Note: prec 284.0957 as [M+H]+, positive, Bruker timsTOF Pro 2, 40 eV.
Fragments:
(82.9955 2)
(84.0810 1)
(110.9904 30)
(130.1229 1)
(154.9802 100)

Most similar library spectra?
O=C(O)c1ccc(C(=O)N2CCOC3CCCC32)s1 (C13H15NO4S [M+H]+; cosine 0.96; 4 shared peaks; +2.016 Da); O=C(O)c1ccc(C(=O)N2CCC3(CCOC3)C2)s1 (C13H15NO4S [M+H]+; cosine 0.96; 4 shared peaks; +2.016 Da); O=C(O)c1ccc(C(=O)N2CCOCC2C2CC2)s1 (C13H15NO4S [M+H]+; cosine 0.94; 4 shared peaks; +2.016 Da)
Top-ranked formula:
C13H17NO4S
Fragment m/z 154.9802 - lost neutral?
C7H15NO
Give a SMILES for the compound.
CCOCC1CCN(C(=O)c2ccc(C(=O)O)s2)C1
So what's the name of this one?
5-[3-(ethoxymethyl)pyrrolidine-1-carbonyl]thiophene-2-carboxylic acid
